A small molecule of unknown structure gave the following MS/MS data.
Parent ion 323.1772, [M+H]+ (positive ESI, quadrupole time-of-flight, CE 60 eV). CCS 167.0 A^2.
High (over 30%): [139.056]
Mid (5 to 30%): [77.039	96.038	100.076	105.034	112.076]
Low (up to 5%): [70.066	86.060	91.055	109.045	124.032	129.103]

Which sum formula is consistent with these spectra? C17H23FN2O3
Candidate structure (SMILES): COc1ccc(CC(=O)N2CCC(N3CCOCC3)C2)cc1F
